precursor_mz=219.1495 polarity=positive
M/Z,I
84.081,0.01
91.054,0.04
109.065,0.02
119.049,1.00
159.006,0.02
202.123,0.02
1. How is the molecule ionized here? [M+H]+
2. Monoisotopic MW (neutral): 218.1419
3. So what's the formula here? C13H18N2O
4. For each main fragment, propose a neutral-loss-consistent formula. 119.049 C8H7O+; 91.054 C7H7+
5. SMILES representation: Cc1ccccc1C(=O)N1CCC(N)CC1
6. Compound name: 1-(2-METHYLBENZOYL)PIPERIDIN-4-AMINE
7. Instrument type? Orbitrap ID-X
8. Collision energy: 30% (normalized)
